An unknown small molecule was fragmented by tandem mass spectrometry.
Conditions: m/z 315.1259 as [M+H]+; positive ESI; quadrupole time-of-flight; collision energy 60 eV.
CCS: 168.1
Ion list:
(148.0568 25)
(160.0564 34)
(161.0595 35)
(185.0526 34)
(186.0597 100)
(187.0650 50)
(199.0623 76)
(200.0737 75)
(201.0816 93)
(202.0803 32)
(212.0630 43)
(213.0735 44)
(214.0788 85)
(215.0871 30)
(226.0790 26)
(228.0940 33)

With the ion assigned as [M+H]+, the free molecule has mass 315.1259 - 1.0073 = 314.1186.
The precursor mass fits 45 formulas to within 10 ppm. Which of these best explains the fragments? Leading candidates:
C16H15FN4O2 +2.3 ppm, 100%
C8H19FN6O4S +4.4 ppm, 95%
C9H12F2N10O +7.2 ppm, 94%
The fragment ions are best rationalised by C16H15FN4O2 (delta +2.3 ppm, RDBE 11).
Annotated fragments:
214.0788 C12H9FN3+, loss of C4H7NO2
212.0630 C12H7FN3+, loss of C4H9NO2
201.0816 C12H10FN2+, loss of C4H6N2O2
200.0737 C12H9FN2+, loss of C4H7N2O2
186.0597 C11H7FN2+, loss of C5H9N2O2
Assign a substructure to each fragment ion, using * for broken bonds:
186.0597 *c1c(C#N)cnc2c(C)cc(F)cc12
Candidate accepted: Cc1cc(F)cc2c(N3CCOC(C(N)=O)C3)c(C#N)cnc12, C16H15FN4O2.
